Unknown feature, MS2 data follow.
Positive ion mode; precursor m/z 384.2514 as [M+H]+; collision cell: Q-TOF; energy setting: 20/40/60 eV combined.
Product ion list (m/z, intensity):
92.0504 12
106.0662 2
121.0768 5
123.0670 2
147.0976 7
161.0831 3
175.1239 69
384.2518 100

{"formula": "C20H29N7O", "rdbe": "10", "smiles": "C1CC(NC2CN(c3ccnc(N)n3)CC2OC)CCN1Cc1ccncc1"}
